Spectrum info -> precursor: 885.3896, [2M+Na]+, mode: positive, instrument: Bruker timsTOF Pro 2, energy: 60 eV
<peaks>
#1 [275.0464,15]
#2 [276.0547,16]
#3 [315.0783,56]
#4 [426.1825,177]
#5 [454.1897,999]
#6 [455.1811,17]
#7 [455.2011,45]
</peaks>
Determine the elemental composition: C21H29N5O3S
In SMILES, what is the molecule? c1cc2c(c(-n3nnc(C(=O)NC4CCC(C)CC4)c3C)c1)CCN(S(C)(=O)=O)C2
